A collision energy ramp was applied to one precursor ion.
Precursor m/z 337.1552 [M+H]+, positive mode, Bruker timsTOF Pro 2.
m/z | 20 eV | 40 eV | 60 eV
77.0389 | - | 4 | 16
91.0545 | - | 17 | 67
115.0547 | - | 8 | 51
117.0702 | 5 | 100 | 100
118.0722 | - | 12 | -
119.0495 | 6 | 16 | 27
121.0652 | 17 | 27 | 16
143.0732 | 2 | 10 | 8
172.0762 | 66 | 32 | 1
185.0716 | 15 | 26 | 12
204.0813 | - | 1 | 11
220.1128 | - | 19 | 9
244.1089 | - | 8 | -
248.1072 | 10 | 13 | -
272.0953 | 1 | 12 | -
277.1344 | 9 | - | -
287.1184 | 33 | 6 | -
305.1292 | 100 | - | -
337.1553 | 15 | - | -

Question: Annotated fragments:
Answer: 305.1292 C19H17N2O2+, 287.1184 C19H15N2O+, 272.0953 C18H12N2O+, 185.0716 C11H9N2O+, 172.0762 C11H10NO+, 121.0652 C8H9O+, 119.0495 C8H7O+, 115.0547 C9H7+
Question: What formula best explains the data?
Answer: C20H20N2O3
Question: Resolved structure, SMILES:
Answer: COC(C(=O)NCc1ncc(-c2ccc(C)cc2)o1)c1ccccc1
